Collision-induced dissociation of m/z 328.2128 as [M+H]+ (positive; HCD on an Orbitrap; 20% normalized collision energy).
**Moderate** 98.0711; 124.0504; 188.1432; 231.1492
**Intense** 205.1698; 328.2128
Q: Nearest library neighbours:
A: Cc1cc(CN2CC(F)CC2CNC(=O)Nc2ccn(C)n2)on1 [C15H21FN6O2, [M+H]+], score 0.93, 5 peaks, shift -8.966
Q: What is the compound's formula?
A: C18H25N5O
Q: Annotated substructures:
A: tertiary amine; urea; benzene ring; piperidine; pyrazole
Q: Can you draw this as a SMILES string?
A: Cn1ccc(NC(=O)NC2CCN(CCc3ccccc3)CC2)n1
